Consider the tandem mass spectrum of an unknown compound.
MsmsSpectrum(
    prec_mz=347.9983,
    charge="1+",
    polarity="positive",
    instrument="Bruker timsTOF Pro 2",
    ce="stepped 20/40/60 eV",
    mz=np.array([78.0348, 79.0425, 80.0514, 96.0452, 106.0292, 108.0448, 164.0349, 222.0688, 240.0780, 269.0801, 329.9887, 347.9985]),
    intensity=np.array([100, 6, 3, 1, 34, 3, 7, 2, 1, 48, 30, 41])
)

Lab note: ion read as [M+H]+, so M = 347.9983 - 1.0073 = 346.9910 Da.
Allowing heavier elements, C14H10BrN3O3 fits at +1.4 ppm (RDBE 11).
Major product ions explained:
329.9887 C14H9BrN3O2+, loss of water (H2O)
269.0801 C14H11N3O3+, loss of a bromine radical (Br)
106.0292 C6H4NO+, loss of C8H7BrN2O2
79.0425 C5H5N+, loss of C9H6BrN2O3
78.0348 C5H4N+, loss of C9H7BrN2O3
Product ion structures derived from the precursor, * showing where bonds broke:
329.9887 *CC(=O)Nc1cc(Br)c(NC(=O)c2ccccn2)cc1*
269.0801 *c1cc2c(cc1NC(=O)c1ccccn1)OCC(=O)N2
106.0292 *C(=O)c1ccccn1
79.0425 *c1ccccn1
These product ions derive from c1(NC(=O)c2ccccn2)cc2c(cc1Br)NC(=O)CO2, molecular formula C14H10BrN3O3.
